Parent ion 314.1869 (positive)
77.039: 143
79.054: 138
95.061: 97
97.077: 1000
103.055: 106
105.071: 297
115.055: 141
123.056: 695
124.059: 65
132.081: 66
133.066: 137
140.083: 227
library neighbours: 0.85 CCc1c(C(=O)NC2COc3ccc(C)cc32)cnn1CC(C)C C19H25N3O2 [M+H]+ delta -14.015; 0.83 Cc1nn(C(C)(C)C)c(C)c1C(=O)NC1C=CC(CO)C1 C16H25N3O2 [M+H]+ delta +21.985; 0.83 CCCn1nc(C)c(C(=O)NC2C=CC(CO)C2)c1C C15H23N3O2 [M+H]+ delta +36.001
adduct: [M+H]+
candidate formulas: C18H23N3O2 (+1.9 ppm), C15H27ClF3N (+3.9 ppm), C10H27N5O4S (+4.0 ppm), C13H29FNO4P (-7.0 ppm), C11H28N3O5P (+9.5 ppm); 26 CHNOPSFCl formulas within 10 ppm
formula: C18H23N3O2
precursor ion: C18H24N3O2+
fragments: 140.083 C6H10N3O+; 133.066 C9H9O+; 123.056 C6H7N2O+; 115.055 C9H7+; 105.071 C8H9+; 97.077 C5H9N2+; 79.054 C6H7+; 77.039 C6H5+
rdbe: 9
name: N-[(1R,2S)-2-hydroxy-2,3-dihydro-1H-inden-1-yl]-3,5-dimethyl-1-propyl-1H-pyrazole-4-carboxamide
smiles: CCCn1nc(C)c(C(=O)NC2c3ccccc3CC2O)c1C
instrument: Bruker timsTOF Pro 2
collision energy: 60 eV
ccs: 182.3
